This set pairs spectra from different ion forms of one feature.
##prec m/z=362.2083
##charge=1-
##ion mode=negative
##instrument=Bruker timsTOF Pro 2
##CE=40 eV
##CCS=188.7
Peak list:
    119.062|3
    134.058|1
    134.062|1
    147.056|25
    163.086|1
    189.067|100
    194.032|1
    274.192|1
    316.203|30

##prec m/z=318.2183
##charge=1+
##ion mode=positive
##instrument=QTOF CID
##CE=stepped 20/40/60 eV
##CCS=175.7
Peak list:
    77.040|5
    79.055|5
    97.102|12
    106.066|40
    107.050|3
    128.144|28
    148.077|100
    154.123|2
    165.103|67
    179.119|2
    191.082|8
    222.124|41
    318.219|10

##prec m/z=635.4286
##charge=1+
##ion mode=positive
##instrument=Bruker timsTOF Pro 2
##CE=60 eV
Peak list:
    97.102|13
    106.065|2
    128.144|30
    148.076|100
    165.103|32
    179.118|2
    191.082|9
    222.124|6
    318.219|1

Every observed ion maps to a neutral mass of 317.2101 from 362.2083 as [M+HCOO]-, 317.2110 from 318.2183 as [M+H]+, 317.2107 from 635.4286 as [2M+H]+.
1. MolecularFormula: C18H27N3O2
2. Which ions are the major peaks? from the [M+H]+ precursor, 222.124 C11H16N3O2+, 165.103 C9H13N2O+, 148.077 C9H10NO+, 128.144 C8H18N+, 106.066 C7H8N+
3. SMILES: CC(=O)Nc1cccc(CNC(=O)N(C)C2CCCCCC2)c1
